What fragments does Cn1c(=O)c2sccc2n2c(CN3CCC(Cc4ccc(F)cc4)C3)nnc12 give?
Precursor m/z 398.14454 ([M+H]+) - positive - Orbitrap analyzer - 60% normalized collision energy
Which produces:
strong (>30%): 149.07597 [C10H10F+] 192.11836 [C12H15FN+]
medium (5-30%): 82.06480 [C5H8N+] 83.07262 [C5H9N+] 109.04456 [C7H6F+] 225.01302
weak (<5%): 129.06963 [C10H9+] 147.06036 [C10H8F+]
